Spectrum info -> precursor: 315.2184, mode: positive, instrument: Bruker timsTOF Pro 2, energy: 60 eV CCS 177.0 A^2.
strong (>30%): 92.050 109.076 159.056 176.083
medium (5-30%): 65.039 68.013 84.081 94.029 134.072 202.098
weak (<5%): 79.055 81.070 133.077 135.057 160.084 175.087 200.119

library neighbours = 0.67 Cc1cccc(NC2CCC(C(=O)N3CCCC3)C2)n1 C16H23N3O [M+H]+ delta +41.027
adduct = [M+H]+
formula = C18H26N4O
precursor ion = C18H27N4O+
fragments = 202.098 C11H12N3O+; 176.083 C9H10N3O+; 159.056 C9H7N2O+; 84.081 C5H10N+; 65.039 C5H5+
diagnostic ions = 84.081 = tetrahydropyridinium (piperidine type)
smiles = Cc1ccc2nc(NC3CC(C)(C)NC(C)(C)C3)cc(=O)n2c1
